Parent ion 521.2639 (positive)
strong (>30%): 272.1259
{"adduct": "[2M+Na]+", "neutral_mass": "249.1365", "formula": "C14H19NO3", "rdbe": "6", "instrument": "Bruker timsTOF Pro 2", "collision_energy": "20/40/60 eV combined", "ccs": "232.2"}
